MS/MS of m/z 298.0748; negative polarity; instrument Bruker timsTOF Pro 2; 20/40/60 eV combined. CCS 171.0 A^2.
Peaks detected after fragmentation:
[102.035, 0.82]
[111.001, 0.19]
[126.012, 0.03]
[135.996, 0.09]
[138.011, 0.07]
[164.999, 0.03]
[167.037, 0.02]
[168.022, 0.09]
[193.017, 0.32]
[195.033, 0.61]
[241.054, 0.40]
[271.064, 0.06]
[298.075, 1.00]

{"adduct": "[M-H]-", "formula": "C16H14ClN3O", "groups": "amide; aniline nitrogen; nitrile; benzene ring; aryl chloride", "smiles": "c1cc(NCc2ccccc2C#N)c(C(=O)NC)cc1Cl", "name": "5-chloro-2-{[(2-cyanophenyl)methyl]amino}-N-methylbenzamide"}
